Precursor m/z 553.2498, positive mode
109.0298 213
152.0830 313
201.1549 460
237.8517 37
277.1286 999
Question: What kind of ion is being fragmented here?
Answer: [2M+H]+
Question: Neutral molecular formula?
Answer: C13H16N4O3
Question: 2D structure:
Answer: Cc1cocc1C(=O)N1CCCC(c2nnc(N)o2)C1
Question: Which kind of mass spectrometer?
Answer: Bruker timsTOF Pro 2
Question: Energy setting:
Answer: 40 eV
Question: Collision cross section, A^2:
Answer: 224.5
